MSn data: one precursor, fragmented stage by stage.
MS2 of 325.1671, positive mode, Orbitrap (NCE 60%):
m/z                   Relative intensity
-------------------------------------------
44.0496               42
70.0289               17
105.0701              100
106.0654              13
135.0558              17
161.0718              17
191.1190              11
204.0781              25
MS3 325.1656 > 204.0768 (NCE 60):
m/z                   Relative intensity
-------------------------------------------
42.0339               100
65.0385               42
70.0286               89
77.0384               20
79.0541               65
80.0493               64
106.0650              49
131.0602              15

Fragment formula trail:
C18H21N4O2+ -(C8H11N)-> C10H10N3O2+
adduct	[M+H]+
formula	C18H20N4O2
smiles	c1(CCNC(=O)NCCn2cc(-c3ccco3)cn2)ccccc1
